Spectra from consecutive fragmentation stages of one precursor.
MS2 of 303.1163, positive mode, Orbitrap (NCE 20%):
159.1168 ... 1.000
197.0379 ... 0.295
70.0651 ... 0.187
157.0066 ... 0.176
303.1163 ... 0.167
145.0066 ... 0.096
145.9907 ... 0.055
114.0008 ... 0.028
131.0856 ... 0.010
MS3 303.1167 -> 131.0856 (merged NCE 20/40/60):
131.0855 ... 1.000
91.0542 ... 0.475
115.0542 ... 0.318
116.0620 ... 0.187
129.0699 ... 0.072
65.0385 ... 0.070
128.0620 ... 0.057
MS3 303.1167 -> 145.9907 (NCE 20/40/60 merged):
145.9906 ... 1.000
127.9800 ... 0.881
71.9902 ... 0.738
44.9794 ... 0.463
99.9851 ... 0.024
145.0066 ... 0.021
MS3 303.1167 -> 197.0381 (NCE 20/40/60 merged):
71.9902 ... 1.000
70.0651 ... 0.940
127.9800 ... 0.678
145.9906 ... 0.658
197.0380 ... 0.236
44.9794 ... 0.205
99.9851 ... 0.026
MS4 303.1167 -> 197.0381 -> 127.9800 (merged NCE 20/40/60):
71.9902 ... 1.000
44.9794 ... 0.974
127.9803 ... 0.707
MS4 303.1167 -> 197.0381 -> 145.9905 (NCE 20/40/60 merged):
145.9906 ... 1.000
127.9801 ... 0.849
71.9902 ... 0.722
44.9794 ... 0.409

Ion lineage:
C16H19N2O2S+ -(C6H8N2O2S)-> C10H11+
C16H19N2O2S+ -(C8H10)-> C8H9N2O2S+ -(C4H7N)-> C4H2NO2S+
{"adduct": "[M+H]+", "formula": "C16H18N2O2S", "smiles": "Cc1cccc(C2CCCN2C(=O)c2csc(=O)[nH]2)c1C", "name": "4-[2-(2,3-dimethylphenyl)pyrrolidine-1-carbonyl]-2,3-dihydro-1,3-thiazol-2-one"}
